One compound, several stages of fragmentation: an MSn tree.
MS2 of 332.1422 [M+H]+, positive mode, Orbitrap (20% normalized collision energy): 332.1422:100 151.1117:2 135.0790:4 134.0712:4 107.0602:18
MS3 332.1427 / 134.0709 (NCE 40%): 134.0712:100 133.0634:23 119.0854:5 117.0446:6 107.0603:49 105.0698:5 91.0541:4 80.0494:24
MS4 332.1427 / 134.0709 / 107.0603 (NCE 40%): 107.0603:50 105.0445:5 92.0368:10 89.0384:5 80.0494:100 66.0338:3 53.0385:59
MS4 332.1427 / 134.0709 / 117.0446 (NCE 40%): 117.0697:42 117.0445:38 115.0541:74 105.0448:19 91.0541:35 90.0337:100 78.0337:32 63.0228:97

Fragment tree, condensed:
C17H22N3O2S+, minus C10H14O2S gives C7H8N3+, minus CHN gives C6H7N2+
C17H22N3O2S+, minus C10H14O2S gives C7H8N3+, minus H3N gives C7H5N2+
formula	C17H21N3O2S
smiles	Cc1cc(C)c(C)c(S(=O)(=O)N2CCc3ncncc3C2)c1C
